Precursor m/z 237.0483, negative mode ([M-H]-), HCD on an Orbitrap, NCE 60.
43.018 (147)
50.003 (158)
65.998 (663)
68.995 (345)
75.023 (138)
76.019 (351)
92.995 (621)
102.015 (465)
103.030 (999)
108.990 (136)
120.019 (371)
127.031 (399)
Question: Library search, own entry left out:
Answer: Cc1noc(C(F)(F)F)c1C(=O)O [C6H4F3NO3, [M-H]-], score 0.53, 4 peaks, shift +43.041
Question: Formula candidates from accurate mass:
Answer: C11H8F2N2O2 (+0.8 ppm), C12H12FO2P (-1.3 ppm), C16H11Cl (+2.7 ppm), C8H9F3N2O3 (-4.0 ppm); 8 CHNOPSFCl formulas within 5 ppm
Question: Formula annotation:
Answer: C8H9F3N2O3
Question: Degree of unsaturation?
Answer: 4
Question: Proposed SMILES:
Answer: Cc1nn(CCO)c(C(F)(F)F)c1C(=O)O
